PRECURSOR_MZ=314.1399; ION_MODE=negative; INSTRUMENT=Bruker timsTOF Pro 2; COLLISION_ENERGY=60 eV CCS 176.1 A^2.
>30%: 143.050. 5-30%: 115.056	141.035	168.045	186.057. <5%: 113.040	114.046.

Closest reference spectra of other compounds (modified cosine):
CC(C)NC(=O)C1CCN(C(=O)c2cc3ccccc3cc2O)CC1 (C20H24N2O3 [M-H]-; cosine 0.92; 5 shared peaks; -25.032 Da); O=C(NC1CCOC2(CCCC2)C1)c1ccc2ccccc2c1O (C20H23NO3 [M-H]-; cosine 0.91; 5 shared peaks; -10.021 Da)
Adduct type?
[M-H]-
So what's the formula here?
C18H21NO4
Assign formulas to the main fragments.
186.057 C11H8NO2-; 168.045 C11H6NO-; 143.050 C10H7O-; 141.035 C10H5O-; 115.056 C9H7-
Give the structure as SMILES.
COCC1(O)CCN(C(=O)c2cc3ccccc3cc2O)CC1
Which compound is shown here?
1-(3-hydroxynaphthalene-2-carbonyl)-4-(methoxymethyl)piperidin-4-ol
